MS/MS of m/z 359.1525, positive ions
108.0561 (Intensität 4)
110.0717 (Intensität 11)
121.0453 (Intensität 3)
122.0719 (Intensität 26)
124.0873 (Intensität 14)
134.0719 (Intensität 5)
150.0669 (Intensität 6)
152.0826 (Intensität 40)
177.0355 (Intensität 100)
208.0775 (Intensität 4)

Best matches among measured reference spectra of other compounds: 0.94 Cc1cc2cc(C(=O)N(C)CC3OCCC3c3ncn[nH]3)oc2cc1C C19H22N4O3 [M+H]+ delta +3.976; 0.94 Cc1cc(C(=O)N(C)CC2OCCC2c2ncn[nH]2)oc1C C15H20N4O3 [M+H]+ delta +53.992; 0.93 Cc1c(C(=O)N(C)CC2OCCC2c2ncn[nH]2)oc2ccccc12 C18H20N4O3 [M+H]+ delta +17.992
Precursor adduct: [M+H]+
Formula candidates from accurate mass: C16H24FN2O4P (-1.5 ppm), C9H21F2N8O3P (+2.8 ppm), C18H19FN4O3 (+3.1 ppm); 75 CHNOPSFCl formulas within 10 ppm
So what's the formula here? C18H19FN4O3
Suggested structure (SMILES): C1(CN(C)C(=O)c2oc3c(F)cccc3c2C)OCCC1c1ncn[nH]1
Putative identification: 7-fluoro-N,3-dimethyl-N-{[(2S,3S)-3-(1H-1,2,4-triazol-5-yl)oxolan-2-yl]methyl}-1-benzofuran-2-carboxamide
MS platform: Bruker timsTOF Pro 2
CE: 40 eV
CCS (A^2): 184.8
